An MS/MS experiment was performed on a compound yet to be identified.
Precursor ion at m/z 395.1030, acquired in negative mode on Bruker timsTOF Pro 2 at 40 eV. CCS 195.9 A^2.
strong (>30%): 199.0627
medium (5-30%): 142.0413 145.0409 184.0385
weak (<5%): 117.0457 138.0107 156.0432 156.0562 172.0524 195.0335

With [M-H]- as the ion type, we get M = 395.1030 + 1.0073 = 396.1103.
Mass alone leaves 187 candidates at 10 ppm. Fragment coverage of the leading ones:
C16H20N4O6S -0.2 ppm, 100%
C19H17ClN6O2 +0.3 ppm, 100%
C18H17N6O3P +0.8 ppm, 100%
C24H16N2O4 -1.8 ppm, 100%
Fragment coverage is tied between C19H17ClN6O2 and C24H16N2O4; the assignment is C19H17ClN6O2 (+0.3 ppm, RDBE 14).
Sub-formulas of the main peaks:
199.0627 C10H7N4O-, loss of C9H9ClN2O
195.0335 C9H8ClN2O-, loss of C10H8N4O
145.0409 C8H5N2O-, loss of C11H11ClN4O
138.0107 C7H5ClN-, loss of C12H11N5O2
These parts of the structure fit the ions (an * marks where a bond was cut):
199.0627 *c1nnc2n(C)c(=O)c3ccccc3n12
195.0335 *CNc1ccc(C(=O)NC)c(Cl)c1
145.0409 *Nc1ccc(C(=O)NC)c(*)c1
138.0107 *CNc1ccc(*)c(Cl)c1
Conclusion: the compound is CNC(=O)c1ccc(NCc2nnc3n(C)c(=O)c4ccccc4n23)cc1Cl, formula C19H17ClN6O2.
